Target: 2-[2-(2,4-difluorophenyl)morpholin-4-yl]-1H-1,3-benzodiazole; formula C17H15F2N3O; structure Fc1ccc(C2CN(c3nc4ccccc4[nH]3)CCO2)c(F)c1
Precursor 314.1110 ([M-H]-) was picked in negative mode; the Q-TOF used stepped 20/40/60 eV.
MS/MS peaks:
M/Z        abundance  assignment
--------------------------------
93.0151    147        C6H2F-
131.0504   158        C9H7O-
158.0730   382
172.0886   173
223.0682   225
250.0797   326
294.1050   524        C17H13FN3O-
314.1112   1000       C17H14F2N3O-
